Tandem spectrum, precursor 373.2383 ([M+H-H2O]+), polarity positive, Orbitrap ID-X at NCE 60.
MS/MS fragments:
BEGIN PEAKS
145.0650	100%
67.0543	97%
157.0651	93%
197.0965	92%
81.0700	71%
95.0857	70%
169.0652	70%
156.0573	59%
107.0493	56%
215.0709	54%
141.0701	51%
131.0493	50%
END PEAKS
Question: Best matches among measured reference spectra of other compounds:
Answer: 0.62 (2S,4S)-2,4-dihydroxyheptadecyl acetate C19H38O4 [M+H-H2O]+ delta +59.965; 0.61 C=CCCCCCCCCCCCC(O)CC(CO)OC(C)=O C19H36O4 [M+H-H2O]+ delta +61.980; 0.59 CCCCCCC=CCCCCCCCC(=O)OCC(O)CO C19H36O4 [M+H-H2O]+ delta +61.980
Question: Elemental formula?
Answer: C23H34O5
Question: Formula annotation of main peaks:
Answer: 197.0965 C14H13O+, 157.0651 C11H9O+, 145.0650 C10H9O+, 81.0700 C6H9+, 67.0543 C5H7+
Question: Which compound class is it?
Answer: Benzenoids > Benzene and substituted derivatives > Phenoxyacetic acid derivatives
Question: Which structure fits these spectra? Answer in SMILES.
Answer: CCCCCC(O)CCC1C(O)CC2Cc3c(cccc3OCC(=O)O)CC21
Question: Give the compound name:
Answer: Treprostinil
